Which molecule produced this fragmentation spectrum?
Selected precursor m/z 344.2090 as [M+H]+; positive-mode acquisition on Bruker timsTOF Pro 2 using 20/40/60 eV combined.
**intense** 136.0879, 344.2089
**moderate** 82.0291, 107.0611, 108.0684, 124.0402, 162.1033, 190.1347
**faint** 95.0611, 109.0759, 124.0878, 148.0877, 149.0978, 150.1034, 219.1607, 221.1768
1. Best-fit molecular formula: C18H25N5O2
2. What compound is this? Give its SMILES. Cc1cc(N2CCC(N(C)C(=O)c3c(C)noc3C)CC2)nc(C)n1
